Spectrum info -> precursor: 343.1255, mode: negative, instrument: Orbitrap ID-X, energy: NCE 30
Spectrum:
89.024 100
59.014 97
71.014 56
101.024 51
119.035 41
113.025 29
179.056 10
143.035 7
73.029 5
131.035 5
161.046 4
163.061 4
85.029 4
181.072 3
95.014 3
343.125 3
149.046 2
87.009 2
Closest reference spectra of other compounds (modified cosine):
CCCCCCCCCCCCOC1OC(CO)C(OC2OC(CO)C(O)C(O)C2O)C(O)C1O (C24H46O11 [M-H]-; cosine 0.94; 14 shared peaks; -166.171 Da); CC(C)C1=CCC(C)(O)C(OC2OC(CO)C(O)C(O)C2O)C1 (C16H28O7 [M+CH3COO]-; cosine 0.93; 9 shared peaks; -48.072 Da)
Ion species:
[M-H]-
Which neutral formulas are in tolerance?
C14H27ClFO4P (+2.4 ppm), C12H24O11 (+2.7 ppm), C12H23F3N4S2 (+3.4 ppm); 36 CHNOPSFCl formulas within 5 ppm
Formula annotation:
C12H24O11
Major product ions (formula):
119.035 C4H7O4-; 101.024 C4H5O3-; 89.024 C3H5O3-; 71.014 C3H3O2-; 59.014 C2H3O2-
Diagnostic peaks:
113.025 = hexuronic-acid or hexose ring fragment; 59.014 = acetate or sugar cross-ring ion
NPClassifier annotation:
Carbohydrates > Saccharides
Proposed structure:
OCC(O)C(O)C(OC1OC(CO)C(O)C(O)C1O)C(O)CO
In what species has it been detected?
Helianthus annuus
